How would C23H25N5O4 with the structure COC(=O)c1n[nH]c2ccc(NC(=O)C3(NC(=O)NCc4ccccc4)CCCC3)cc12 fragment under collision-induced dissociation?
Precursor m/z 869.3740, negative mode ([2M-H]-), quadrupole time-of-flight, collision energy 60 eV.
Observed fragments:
strong (>30%): 434.184
medium (5-30%): 190.062 243.115 301.132 327.110
CCS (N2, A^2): 283.5
